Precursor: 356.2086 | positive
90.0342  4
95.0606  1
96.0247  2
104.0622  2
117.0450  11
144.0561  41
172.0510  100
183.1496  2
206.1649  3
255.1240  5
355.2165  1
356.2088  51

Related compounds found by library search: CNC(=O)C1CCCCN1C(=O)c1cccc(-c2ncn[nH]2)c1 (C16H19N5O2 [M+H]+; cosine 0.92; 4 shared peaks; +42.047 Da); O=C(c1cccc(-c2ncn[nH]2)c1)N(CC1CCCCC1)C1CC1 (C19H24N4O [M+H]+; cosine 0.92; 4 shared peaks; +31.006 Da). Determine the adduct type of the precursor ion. [M+H]+. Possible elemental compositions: C14H28F3N5S (-1.2 ppm), C19H25N5O2 (+1.4 ppm), C14H26ClN9 (+3.8 ppm), C19H30FNO2S (+9.0 ppm); 34 CHNOPSFCl formulas within 10 ppm. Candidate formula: C19H25N5O2. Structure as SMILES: CC1CN(C2CCN(C(=O)c3ccc(-c4ncn[nH]4)cc3)CC2)CCO1. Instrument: Bruker timsTOF Pro 2. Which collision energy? 20/40/60 eV combined. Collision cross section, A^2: 186.8.
